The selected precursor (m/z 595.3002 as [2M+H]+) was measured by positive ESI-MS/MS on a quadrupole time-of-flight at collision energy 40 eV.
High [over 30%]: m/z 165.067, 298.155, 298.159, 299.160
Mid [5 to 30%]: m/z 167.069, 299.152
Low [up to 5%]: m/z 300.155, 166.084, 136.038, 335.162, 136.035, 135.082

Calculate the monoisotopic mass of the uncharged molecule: 297.1477. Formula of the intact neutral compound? C17H19N3O2. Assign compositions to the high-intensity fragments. 298.155 C17H20N3O2+; 165.067 C8H9N2O2+. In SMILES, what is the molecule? c12ccccc1C(C)CN2C(=O)c1c(C)c(C)nn(C)c1=O.
